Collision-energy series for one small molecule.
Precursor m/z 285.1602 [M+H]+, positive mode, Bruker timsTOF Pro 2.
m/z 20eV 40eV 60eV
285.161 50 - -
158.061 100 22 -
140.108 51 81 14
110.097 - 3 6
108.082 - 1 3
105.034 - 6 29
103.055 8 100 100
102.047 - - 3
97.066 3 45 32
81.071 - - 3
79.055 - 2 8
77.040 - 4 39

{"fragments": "158.061 C10H8NO+, 140.108 C8H14NO+, 97.066 C6H9O+, 77.040 C6H5+", "formula": "C17H20N2O2", "smiles": "O1CCC2(CCN(Cc3ncc(-c4ccccc4)o3)C2)C1"}
